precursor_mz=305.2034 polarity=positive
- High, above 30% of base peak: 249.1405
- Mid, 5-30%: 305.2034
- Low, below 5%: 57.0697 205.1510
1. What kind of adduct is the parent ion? [M+H]+
2. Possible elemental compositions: C15H26F2N2O2 (-0.4 ppm), C10H24N8O3 (-3.3 ppm), C18H28N2S (-3.9 ppm), C8H23F3N8O (+4.7 ppm); 8 CHNOPSFCl formulas within 5 ppm
3. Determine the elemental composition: C15H26F2N2O2
4. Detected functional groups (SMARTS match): tertiary amine, carbamate, piperidine
5. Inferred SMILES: O(C(=O)N1CCC(N2CCCCC2)C(F)(F)C1)C(C)(C)C
6. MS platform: Orbitrap ID-X
7. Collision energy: NCE 20
